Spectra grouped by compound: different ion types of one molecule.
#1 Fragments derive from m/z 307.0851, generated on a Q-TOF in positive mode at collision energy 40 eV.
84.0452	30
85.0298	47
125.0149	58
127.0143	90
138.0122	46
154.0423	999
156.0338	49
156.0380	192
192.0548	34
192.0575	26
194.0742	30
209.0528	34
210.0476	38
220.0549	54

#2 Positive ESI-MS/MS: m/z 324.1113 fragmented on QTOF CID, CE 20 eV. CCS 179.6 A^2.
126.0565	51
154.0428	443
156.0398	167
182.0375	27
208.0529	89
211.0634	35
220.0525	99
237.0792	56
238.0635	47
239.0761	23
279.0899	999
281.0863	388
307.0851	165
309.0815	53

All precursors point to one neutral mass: 323.1044 from 307.0851 as [M+H-NH3]+, 323.1040 from 324.1113 as [M+H]+.
Q: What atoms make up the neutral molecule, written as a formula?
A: C15H18ClN3O3
Q: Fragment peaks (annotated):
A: from the [M+H-NH3]+ precursor, 194.0742 C11H13ClN+, 154.0423 C8H9ClN+, 138.0122 C7H5ClN+, 125.0149 C7H6Cl+, 84.0452 C4H6NO+
Q: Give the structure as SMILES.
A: CC(=O)N1CC(C(=O)NC(C)(C(N)=O)c2cccc(Cl)c2)C1
